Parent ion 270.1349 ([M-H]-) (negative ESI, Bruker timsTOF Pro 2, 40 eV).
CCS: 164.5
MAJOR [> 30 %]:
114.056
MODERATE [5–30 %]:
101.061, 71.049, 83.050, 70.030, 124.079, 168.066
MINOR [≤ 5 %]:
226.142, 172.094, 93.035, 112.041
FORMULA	C13H21NO5
SMILES	N1(C(=O)CCOCC2CCCO2)CCC(C(=O)O)C1
